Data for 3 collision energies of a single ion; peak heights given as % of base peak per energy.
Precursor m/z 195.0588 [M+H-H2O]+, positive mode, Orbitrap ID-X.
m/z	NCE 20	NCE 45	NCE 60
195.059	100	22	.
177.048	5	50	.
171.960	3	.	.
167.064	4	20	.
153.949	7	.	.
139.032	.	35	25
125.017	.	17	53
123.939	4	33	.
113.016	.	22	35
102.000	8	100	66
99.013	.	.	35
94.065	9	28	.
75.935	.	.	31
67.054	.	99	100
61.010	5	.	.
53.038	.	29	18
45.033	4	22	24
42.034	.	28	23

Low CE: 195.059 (C9H11N2OS+) most intense. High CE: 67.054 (C5H7+) most intense.
Q: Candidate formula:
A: C9H12N2O2S
Q: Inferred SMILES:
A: O=C(O)C1CCCN(c2nccs2)C1
